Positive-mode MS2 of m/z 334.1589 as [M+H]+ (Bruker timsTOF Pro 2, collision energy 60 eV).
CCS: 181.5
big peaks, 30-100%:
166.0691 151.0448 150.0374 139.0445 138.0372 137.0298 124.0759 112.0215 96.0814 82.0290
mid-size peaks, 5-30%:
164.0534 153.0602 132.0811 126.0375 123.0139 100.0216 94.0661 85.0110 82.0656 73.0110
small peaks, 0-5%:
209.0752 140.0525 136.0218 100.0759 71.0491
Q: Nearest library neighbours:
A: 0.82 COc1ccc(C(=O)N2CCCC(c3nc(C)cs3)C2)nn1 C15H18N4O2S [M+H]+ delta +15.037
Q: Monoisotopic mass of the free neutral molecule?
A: 333.1511
Q: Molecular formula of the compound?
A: C17H23N3O2S
Q: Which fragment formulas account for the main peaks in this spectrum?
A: 150.0374 C8H8NS+, 138.0372 C7H8NS+, 124.0759 C7H10NO+, 96.0814 C6H10N+, 82.0290 C4H4NO+
Q: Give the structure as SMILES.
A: Cc1cnc(C2CCN(C(=O)c3oc(C(C)C)nc3C)CC2)s1
Q: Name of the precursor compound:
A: 4-(5-methyl-1,3-thiazol-2-yl)-1-[4-methyl-2-(propan-2-yl)-1,3-oxazole-5-carbonyl]piperidine
